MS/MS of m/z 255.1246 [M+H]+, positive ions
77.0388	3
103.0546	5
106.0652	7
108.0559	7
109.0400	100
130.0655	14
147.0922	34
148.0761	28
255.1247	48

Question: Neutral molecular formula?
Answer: C14H14N4O
Question: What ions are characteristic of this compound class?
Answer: 77.0388 = phenyl
Question: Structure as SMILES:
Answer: Cc1cc(-c2nc(CCc3ccccc3)no2)n[nH]1
Question: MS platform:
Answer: Bruker timsTOF Pro 2
Question: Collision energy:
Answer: stepped 20/40/60 eV
Question: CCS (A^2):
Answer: 157.2
